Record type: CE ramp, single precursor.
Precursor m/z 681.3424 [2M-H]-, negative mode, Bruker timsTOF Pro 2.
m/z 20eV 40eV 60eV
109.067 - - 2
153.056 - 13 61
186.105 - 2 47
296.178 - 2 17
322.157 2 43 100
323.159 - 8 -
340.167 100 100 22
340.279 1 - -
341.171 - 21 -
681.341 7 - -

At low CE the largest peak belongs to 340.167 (C19H22N3O3-); by high CE, 322.157 (C19H20N3O2-) is largest.
Q: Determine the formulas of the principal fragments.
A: 340.167 C19H22N3O3-; 322.157 C19H20N3O2-; 296.178 C18H22N3O-; 186.105 C11H12N3-; 153.056 C8H9O3-
Q: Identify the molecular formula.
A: C19H23N3O3
Q: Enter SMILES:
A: Cc1cc(C)n(-c2cccc(NC(=O)C3CCC(C(=O)O)CC3)c2)n1
